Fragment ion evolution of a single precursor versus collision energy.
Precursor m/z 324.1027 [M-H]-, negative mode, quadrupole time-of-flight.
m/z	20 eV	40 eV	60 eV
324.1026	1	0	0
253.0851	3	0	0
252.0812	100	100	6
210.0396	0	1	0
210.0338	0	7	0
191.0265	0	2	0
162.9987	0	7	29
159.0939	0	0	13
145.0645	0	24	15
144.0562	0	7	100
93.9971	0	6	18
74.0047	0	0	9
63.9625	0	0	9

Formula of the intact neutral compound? C14H19N3O4S
Connectivity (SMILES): CC(C)n1ncc2cc(S(=O)(=O)N(C)CCC(=O)O)ccc21
